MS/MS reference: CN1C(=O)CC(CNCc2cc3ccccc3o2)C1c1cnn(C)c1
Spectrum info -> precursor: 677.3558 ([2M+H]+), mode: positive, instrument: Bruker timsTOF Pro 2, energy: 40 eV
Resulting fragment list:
131.0501 999 C9H7O+
180.1138 98 C9H14N3O+
279.1115 26 C17H15N2O2+
308.1406 82 C18H18N3O2+
CCS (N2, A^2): 258.9
